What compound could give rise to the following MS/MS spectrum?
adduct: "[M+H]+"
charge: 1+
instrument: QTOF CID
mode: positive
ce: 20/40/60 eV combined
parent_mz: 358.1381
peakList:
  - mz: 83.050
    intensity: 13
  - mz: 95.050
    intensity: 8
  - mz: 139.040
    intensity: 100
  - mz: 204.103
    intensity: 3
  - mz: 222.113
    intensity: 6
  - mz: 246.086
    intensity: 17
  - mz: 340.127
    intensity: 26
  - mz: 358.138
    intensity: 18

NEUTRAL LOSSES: H2O (water) to 340.127
FORMULA: C16H18F3N3O3
SMILES: Cc1cc(CO)oc1C(=O)N1CCC(n2ccc(C(F)(F)F)n2)CC1
